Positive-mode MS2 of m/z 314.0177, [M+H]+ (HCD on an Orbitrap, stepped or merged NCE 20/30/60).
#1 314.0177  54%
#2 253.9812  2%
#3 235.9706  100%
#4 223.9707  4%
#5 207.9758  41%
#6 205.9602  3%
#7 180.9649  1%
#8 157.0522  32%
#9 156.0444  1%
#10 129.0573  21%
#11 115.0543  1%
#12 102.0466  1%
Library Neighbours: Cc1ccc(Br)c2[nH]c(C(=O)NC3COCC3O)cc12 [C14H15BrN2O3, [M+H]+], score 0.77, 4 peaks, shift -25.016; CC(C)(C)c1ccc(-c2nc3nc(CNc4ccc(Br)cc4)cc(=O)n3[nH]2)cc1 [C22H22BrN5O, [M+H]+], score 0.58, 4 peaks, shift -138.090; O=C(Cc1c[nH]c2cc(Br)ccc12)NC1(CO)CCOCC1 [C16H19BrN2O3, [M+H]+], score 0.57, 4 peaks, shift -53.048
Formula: C16H12BrNO
Neutral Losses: C6H6 (benzene) to 235.9706
Smiles: O=c1[nH]c2ccc(Br)cc2cc1Cc1ccccc1
